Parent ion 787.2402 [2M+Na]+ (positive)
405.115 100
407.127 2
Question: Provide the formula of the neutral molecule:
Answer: C17H17F3N4O3
Question: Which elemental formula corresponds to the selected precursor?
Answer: C34H34F6N8NaO6+
Question: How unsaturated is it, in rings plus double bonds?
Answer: 10
Question: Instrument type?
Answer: Bruker timsTOF Pro 2
Question: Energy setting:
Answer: 40 eV
Question: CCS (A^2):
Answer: 262.1
